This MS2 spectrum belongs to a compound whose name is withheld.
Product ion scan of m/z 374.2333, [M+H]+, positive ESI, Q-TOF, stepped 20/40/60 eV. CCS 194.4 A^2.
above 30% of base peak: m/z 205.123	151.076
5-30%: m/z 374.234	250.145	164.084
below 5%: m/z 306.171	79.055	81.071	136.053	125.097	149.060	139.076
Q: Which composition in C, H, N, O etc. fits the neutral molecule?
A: C22H31NO4
Q: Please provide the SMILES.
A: COc1ccc(C2(C(=O)NC3CCOC4(CCC4)C3)CCCC2)cc1OC
